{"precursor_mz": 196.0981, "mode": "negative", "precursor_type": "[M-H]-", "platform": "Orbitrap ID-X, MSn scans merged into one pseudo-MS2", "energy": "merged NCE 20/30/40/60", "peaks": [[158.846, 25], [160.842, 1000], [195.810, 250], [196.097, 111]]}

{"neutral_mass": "197.1052", "formula": "C10H15NO3", "smiles": "O=C(O)C1CCN(C(=O)C2CC2)CC1"}
